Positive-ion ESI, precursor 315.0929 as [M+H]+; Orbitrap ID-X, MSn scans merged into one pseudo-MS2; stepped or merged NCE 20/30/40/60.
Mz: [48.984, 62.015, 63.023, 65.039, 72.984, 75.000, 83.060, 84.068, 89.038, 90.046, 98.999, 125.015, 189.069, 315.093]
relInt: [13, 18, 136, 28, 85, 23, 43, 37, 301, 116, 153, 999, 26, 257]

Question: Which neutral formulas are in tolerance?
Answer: C14H19ClN2O2S (+0.1 ppm), C11H22O6S2 (-0.5 ppm), C12H12F6N2O (+0.8 ppm); 30 CHNOPSFCl formulas within 5 ppm
Question: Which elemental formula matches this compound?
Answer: C14H19ClN2O2S
Question: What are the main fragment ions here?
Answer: 125.015 C7H6Cl+, 90.046 C7H6+, 89.038 C7H5+, 84.068 C4H8N2+, 83.060 C4H7N2+
Question: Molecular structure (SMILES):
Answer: O=S(=O)(C1CC1)N1CCN(Cc2ccc(Cl)cc2)CC1
